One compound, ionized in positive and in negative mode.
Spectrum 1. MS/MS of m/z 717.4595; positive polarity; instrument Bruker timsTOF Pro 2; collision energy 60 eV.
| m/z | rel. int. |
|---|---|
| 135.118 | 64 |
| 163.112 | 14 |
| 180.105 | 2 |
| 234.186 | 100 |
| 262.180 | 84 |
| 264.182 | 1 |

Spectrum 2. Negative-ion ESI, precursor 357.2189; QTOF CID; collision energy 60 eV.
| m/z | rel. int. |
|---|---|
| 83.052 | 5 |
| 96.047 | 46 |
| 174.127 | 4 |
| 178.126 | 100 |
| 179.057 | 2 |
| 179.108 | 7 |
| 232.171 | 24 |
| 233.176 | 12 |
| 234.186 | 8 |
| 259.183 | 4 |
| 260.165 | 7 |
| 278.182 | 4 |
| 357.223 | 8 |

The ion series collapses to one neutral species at 358.2261 from 717.4595 as [2M+H]+, 358.2262 from 357.2189 as [M-H]-.
Formula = C21H30N2O3
Fragments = from the [M-H]- precursor, 260.165 C16H22NO2-, 234.186 C15H24NO-, 232.171 C15H22NO-, 96.047 C5H6NO-, 83.052 C5H7O-
Smiles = CC(C)C(NC(=O)C12CC3CC(CC(C3)C1)C2)C(=O)NCc1ccoc1
Name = 2-[(adamantan-1-yl)formamido]-N-[(furan-3-yl)methyl]-3-methylbutanamide
